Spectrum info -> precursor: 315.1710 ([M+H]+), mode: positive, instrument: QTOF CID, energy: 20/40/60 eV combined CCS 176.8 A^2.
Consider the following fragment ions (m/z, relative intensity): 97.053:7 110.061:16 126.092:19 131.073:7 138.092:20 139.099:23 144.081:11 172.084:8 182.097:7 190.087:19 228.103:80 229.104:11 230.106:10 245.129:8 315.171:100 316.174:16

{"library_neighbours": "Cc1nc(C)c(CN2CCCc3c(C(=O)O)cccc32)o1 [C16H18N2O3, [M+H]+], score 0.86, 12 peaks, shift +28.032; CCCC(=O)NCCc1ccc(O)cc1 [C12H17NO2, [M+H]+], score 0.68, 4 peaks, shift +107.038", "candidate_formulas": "C18H22N2O3 (+2.2 ppm), C12H24F2N2O5 (-5.1 ppm), C18H22F4 (-6.5 ppm), C14H28ClFO4 (-7.3 ppm); 36 CHNOPSFCl formulas within 10 ppm", "formula": "C18H22N2O3", "precursor_ion": "C18H23N2O3+", "smiles": "CCCc1nc(C)c(CN2CCCc3c(C(=O)O)cccc32)o1"}
